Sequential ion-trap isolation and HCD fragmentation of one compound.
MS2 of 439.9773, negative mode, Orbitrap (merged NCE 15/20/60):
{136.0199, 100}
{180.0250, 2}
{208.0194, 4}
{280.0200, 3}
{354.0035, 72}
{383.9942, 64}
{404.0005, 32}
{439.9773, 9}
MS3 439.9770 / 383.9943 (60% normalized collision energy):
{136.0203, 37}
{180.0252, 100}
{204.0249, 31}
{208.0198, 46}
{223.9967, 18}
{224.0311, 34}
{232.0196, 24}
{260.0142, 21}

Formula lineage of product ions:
C16H8ClF5NO4S-, minus ClFH2 gives C16H6F4NO4S-
Adduct: [M+Cl]-
Formula: C16H8F5NO4S
Name: HIF-2alpha-IN-1
Smiles: N#Cc1cc(F)cc(Oc2ccc3c(c2C(F)F)C(O)C(F)(F)S3(=O)=O)c1
